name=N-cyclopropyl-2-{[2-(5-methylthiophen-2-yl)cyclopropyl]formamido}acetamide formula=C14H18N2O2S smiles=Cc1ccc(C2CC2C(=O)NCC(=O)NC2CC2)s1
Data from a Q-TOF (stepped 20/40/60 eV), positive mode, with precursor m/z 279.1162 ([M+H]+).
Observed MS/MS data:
{"mz_array": [68.0502, 77.0389, 96.0451, 97.0109, 103.0546, 111.0269, 124.0395, 137.0424, 165.0370, 181.0977, 194.0639, 222.0590], "intensity_array": [10, 10, 42, 16, 17, 100, 16, 97, 9, 58, 76, 15], "ann": ["C4H6N+", "", "C5H6NO+", "C5H5S+", "", "C6H7S+", "C6H6NO2+", "C8H9S+", "C9H9OS+", "C9H13N2O2+", "C10H12NOS+", "C11H12NO2S+"]}
Collision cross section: 159.4
